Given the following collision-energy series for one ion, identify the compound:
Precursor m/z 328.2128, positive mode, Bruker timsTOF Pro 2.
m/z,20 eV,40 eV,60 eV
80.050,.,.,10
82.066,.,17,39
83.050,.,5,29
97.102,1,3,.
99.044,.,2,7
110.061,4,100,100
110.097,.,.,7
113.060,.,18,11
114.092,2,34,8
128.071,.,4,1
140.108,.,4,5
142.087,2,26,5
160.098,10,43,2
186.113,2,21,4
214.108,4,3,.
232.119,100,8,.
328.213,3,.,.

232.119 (C10H18NO5+) dominates at low energy and 110.061 (C6H8NO+) at high energy.
Q: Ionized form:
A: [M+H]+
Q: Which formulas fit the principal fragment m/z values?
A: 232.119 C10H18NO5+; 186.113 C9H16NO3+; 160.098 C7H14NO3+; 142.087 C7H12NO2+; 114.092 C6H12NO+; 113.060 C6H9O2+; 110.061 C6H8NO+; 83.050 C5H7O+
Q: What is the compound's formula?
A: C17H29NO5
Q: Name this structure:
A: 1-[2-(cycloheptyloxy)propanoyl]-3-(methoxymethyl)pyrrolidine-3-carboxylic acid
Q: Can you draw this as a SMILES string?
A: COCC1(C(=O)O)CCN(C(=O)C(C)OC2CCCCCC2)C1
